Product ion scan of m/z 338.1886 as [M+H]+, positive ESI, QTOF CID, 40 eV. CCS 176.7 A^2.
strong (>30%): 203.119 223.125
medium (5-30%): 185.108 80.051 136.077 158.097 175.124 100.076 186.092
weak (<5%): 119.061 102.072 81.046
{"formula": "C17H24FN3O3", "groups": "amide, tertiary amine, morpholine, pyrrolidine", "smiles": "n1oc2c(c1CN1CC(F)CC1C(=O)N1CCOCC1)CCCC2"}
